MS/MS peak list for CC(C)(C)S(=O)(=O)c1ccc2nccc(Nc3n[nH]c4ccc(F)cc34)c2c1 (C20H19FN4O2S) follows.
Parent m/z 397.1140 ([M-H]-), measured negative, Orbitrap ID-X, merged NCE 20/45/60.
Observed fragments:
high, >30%	397.112 [C20H18FN4O2S-]; 276.080
mid, 5-30%	291.067; 277.088 [C16H10FN4-]; 275.073 [C16H8FN4-]; 120.025 [C7H3FN-]; 341.050
low, <5%	293.083; 290.060
